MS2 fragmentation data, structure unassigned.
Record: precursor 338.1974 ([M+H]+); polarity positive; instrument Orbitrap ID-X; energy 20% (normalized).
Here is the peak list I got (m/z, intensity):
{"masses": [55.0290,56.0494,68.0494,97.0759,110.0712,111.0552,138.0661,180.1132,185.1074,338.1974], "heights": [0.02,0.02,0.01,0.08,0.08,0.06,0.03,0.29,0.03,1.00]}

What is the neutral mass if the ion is [M+H]+? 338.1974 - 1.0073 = 337.1901 Da.
Formula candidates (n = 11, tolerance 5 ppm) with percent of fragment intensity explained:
C19H23N5O -0.4 ppm, 100%
C11H25ClFN9 -1.3 ppm, 38%
C11H27N7O3S +1.5 ppm, 44%
C16H24FN5O2 -3.8 ppm, 100%
Candidate C19H23N5O preferred (-0.4 ppm, RDBE 11); candidates such as C16H24FN5O2 achieve the same coverage only with more heteroatom kinds.
Taking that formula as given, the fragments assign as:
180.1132 C9H14N3O+, loss of C10H10N2
111.0552 C5H7N2O+, loss of C14H17N3
110.0712 C5H8N3+, loss of C14H16N2O
97.0759 C5H9N2+, loss of C14H15N3O
Which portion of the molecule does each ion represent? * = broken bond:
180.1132 *C1CN(Cc2nc(C(C)C)no2)C1
111.0552 *c1nc(C(C)C)no1
The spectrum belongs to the C19H23N5O compound CC(C)c1noc(CN2CC(n3c(C4CC4)nc4ccccc43)C2)n1.
